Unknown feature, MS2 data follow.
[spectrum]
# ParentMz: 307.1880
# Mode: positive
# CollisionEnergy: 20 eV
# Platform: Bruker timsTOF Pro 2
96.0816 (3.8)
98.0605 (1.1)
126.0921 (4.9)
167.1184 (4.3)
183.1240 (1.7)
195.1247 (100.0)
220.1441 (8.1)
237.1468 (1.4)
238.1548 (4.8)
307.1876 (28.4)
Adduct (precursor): [M+H]+. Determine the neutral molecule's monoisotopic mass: 306.1804. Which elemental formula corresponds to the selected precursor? C14H23N6O2+. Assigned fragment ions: 238.1548 C12H20N3O2+; 220.1441 C12H18N3O+; 195.1247 C9H15N4O+; 167.1184 C9H15N2O+; 126.0921 C7H12NO+; 96.0816 C6H10N+. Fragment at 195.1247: C9H15N4O+. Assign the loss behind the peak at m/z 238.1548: C2H3N3. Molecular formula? C14H22N6O2. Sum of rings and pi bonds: 7. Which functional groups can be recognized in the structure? alcohol, tertiary amine, piperidine. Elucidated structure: CC(C)c1nc(CN2CCCC(O)(Cn3ccnn3)C2)no1.
